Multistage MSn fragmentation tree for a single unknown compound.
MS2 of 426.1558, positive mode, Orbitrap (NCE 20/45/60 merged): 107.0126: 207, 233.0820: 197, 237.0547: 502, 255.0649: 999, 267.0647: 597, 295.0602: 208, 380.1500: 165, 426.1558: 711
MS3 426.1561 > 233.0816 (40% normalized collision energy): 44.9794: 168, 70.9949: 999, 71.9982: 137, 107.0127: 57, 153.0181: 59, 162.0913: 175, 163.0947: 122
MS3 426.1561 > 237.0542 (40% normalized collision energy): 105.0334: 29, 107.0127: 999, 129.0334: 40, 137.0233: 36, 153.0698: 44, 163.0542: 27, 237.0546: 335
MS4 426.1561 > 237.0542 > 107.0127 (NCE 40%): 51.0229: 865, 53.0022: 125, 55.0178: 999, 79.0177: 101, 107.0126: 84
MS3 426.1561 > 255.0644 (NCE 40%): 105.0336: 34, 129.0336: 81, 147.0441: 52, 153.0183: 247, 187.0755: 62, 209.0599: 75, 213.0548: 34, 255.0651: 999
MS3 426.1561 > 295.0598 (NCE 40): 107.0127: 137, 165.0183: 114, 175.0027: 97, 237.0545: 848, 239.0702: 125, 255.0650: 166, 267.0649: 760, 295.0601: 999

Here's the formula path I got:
C23H24NO7+ -(C8H15NO4)-> C15H9O3+
C23H24NO7+ -(C8H13NO3)-> C15H11O4+
C23H24NO7+ -(C6H13NO2)-> C17H11O5+
Question: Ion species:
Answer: [M+H]+
Question: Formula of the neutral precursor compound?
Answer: C23H23NO7
Question: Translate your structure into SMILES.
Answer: CC(C)CC(NC(=O)COc1cc(O)c2c(=O)cc(-c3ccccc3)oc2c1)C(=O)O
